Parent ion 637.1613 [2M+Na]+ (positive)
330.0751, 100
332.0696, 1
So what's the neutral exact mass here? 307.0854
Formula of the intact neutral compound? C13H16F3NO2S
Formula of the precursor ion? C26H32F6N2NaO4S2+
Instrument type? Bruker timsTOF Pro 2
Collision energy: 20 eV
Collision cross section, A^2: 242.8
